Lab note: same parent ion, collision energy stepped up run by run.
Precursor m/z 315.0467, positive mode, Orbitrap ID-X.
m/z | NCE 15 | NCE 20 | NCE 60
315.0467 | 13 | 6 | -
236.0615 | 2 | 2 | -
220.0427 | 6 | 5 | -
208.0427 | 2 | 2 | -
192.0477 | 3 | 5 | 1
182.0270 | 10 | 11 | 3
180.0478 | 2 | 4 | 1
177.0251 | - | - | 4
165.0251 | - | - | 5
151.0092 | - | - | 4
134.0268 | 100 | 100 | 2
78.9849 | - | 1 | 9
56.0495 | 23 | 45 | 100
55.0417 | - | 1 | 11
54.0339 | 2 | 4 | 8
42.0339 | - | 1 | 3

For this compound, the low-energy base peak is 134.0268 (C4H8NO2S+) and the high-energy base peak is 56.0495 (C3H6N+).
Q: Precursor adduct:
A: [M+H]+
Q: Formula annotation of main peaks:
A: 182.0270 C8H8NO2S+; 134.0268 C4H8NO2S+; 56.0495 C3H6N+; 55.0417 C3H5N+
Q: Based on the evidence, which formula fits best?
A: C12H14N2O4S2
Q: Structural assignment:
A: COc1cccc2sc(OC3CN(S(C)(=O)=O)C3)nc12
